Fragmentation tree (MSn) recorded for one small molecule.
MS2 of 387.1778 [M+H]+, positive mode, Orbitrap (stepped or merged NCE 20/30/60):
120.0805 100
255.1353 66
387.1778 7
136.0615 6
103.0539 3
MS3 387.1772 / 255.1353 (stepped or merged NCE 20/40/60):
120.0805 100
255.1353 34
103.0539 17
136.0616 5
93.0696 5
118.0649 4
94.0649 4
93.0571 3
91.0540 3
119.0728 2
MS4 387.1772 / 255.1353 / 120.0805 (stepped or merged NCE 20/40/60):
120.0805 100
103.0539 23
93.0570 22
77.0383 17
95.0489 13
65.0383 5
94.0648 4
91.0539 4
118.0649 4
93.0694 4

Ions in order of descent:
C18H23N6O4+, minus C5H8O4 gives C13H15N6+, minus C5H5N5 gives C8H10N+
- what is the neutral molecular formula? C18H22N6O4
- Identify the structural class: Nucleosides, nucleotides, and analogues > Purine nucleosides
- What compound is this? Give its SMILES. Nc1ccc(CCNc2ncnc3c2ncn3C2OC(CO)C(O)C2O)cc1
- Compound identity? APNEA
